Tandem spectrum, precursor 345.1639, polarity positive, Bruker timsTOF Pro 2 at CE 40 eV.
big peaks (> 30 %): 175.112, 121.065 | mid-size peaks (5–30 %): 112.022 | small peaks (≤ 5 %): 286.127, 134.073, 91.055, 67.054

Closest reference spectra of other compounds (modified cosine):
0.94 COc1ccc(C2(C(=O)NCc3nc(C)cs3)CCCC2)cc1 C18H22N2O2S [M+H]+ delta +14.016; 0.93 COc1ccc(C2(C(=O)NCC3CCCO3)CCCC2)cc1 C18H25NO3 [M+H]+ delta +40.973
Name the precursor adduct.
[M+H]+
So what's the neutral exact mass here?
344.1558
Possible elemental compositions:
C19H24N2O2S (+2.3 ppm), C12H24F3N4O2P (-6.6 ppm), C12H25FN2O8 (-8.3 ppm), C16H26Cl2N4 (+9.2 ppm); 64 CHNOPSFCl formulas within 10 ppm
What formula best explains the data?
C19H24N2O2S
What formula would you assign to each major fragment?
175.112 C12H15O+; 121.065 C8H9O+; 112.022 C5H6NS+; 67.054 C5H7+
Loss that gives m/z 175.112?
C7H10N2OS
Structure, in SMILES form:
n1c(CN(C)C(=O)C2(c3ccc(OC)cc3)CCCC2)csc1C
